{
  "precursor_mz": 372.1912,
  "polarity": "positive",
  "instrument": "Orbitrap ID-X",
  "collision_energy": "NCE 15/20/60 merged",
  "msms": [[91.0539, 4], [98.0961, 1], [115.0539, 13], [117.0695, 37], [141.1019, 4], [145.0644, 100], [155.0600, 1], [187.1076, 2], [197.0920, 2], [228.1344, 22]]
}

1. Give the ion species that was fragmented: [M+H]+
2. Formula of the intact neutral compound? C20H25N3O4
3. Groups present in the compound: amide; imide; urea; benzene ring; furan
4. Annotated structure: CCC1(CC)NC(=O)N(CC(=O)N(C)C(C)c2cc3ccccc3o2)C1=O
